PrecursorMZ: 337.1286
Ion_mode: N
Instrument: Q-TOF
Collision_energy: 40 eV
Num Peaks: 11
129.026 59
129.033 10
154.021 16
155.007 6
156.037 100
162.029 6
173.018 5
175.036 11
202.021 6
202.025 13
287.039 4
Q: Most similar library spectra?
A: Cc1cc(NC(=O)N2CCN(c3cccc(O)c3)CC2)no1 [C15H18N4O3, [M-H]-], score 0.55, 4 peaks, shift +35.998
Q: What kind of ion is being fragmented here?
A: [M-H]-
Q: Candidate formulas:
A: C16H17F3N4O (+1.3 ppm), C14H22F3N2O2P (-3.6 ppm), C13H26N2O4S2 (+7.3 ppm); 60 CHNOPSFCl formulas within 10 ppm
Q: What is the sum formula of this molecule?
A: C16H17F3N4O
Q: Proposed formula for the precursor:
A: C16H16F3N4O-
Q: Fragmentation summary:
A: 202.025 C7H3F3N3O-; 156.037 C6H4F2N3-; 154.021 C6H2F2N3-; 129.033 C9H5O-; 129.026 C5H3F2N2-
Q: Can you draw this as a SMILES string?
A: Cc1cc(C)c(NC(=O)CNc2nccc(C(F)(F)F)n2)c(C)c1
